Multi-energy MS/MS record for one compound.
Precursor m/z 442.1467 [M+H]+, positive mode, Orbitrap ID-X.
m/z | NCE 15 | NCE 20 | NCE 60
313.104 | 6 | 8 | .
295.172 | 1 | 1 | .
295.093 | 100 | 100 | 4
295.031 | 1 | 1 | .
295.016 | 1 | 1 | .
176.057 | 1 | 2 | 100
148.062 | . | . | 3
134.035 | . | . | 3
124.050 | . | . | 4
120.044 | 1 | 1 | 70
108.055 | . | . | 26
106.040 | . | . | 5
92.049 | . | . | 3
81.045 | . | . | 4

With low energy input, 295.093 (C14H11N6O2+) is the prominent product ion; with high energy input, 176.057 (C7H6N5O+) is.
Question: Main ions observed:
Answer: 295.093 C14H11N6O2+, 176.057 C7H6N5O+, 120.044 C7H6NO+
Question: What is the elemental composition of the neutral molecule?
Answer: C19H19N7O6
Question: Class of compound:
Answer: Carboxylic acids and derivatives / Amino acids, peptides, and analogues
Question: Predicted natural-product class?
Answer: Alkaloids > Pseudoalkaloids > pteridine alkaloids
Question: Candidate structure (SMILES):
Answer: Nc1nc(=O)c2nc(CNc3ccc(C(=O)NC(CCC(=O)O)C(=O)O)cc3)cnc2[nH]1
Question: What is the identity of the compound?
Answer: 2-((4-((2-Amino-4-Oxo-1H-Pteridin-6-Yl)Methylamino)Benzoyl)Amino)Pentanedioic Acid
Question: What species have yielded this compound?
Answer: Arabidopsis thaliana, Angelica sinensis, Phaseolus vulgaris, Homo sapiens and others
